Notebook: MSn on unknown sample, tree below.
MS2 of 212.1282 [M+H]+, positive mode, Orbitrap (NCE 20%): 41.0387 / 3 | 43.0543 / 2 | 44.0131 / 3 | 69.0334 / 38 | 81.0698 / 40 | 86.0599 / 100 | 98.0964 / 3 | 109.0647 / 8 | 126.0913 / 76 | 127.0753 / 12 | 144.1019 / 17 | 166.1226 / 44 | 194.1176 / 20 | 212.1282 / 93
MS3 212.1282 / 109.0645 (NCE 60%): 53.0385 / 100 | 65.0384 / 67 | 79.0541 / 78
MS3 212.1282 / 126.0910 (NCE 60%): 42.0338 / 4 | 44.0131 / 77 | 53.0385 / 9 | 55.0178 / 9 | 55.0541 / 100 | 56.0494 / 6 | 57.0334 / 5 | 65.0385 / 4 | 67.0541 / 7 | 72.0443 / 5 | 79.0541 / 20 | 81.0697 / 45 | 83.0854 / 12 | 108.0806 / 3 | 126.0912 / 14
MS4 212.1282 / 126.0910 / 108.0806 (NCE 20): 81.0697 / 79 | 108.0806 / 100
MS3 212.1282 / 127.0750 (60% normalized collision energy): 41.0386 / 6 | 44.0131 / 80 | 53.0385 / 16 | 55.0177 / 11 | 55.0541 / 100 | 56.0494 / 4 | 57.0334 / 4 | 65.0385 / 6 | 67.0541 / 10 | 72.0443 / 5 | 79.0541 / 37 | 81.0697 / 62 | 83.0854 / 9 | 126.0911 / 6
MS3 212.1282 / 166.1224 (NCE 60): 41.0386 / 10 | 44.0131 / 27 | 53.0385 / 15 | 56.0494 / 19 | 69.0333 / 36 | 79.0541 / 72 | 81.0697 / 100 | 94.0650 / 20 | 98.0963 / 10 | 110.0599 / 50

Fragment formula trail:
C11H18NO3+, minus C4H9NO2 gives C7H9O+
C11H18NO3+, minus C4H6O2 gives C7H12NO+, minus H2O gives C7H10N+
C11H18NO3+, minus C4H7NO gives C7H11O2+
C11H18NO3+, minus CH2O2 gives C10H16NO+
Which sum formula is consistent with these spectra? C11H17NO3
Annotation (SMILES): O=C(O)C1CCC(NC(=O)C2CC2)CC1
